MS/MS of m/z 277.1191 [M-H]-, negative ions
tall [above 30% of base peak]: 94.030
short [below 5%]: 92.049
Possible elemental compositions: C14H18N2O4 (-1.0 ppm), C15H19FN2S (+3.9 ppm), C11H19FN2O5 (-5.1 ppm), C7H15F5N6 (-5.2 ppm); 20 CHNOPSFCl formulas within 10 ppm
Neutral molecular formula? C14H18N2O4
Ion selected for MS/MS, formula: C14H17N2O4-
Major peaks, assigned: 94.030 C5H4NO-
m/z 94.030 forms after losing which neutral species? C9H13NO3
Which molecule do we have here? 1-(2-ethoxypyridine-3-carbonyl)piperidine-3-carboxylic acid
SMILES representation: CCOc1ncccc1C(=O)N1CCCC(C(=O)O)C1
Which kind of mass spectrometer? Bruker timsTOF Pro 2
Energy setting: 60 eV
Collision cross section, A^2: 167.9
